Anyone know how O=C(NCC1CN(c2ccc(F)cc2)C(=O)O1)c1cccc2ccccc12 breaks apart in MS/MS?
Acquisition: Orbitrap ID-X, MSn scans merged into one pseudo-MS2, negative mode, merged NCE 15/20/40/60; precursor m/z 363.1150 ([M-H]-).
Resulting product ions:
tall (>30%):
110.041 [C6H5FN-] 319.125 [C20H16FN2O-]
medium (5-30%):
41.998 [CNO-] 90.035 [C6H4N-]
short (<5%):
50.003 [C3N-] 170.061 [C11H8NO-]
